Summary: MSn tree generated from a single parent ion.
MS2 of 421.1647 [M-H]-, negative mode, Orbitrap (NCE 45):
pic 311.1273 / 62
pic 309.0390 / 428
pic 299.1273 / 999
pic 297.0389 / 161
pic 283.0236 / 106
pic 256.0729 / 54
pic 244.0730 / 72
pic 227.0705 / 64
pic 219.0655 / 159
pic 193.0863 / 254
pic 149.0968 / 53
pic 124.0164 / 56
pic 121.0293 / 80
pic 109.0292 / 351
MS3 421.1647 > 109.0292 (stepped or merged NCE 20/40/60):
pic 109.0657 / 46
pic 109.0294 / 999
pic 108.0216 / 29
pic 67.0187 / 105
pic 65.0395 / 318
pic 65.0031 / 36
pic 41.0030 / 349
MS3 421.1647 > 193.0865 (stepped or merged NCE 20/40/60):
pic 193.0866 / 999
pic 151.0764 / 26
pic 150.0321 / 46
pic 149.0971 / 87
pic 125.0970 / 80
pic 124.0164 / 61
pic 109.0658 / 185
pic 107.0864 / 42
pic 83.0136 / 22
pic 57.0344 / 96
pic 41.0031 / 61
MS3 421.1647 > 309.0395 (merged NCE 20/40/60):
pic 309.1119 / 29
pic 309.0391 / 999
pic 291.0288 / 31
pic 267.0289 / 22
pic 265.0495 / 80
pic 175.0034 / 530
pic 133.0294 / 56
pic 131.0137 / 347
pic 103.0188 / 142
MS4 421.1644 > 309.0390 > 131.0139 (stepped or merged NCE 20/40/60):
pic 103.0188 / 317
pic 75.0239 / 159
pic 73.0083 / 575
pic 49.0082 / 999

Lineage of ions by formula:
C25H25O6- -(C19H20O4)-> C6H5O2-
C25H25O6- -(C8H16)-> C17H9O6-
Formula	C25H26O6
Np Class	Shikimates and Phenylpropanoids; Flavonoids
Name	Mulberrin
Smiles	CC(C)=CCc1c(-c2ccc(O)cc2O)oc2c(CC=C(C)C)c(O)cc(O)c2c1=O
Main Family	Moraceae
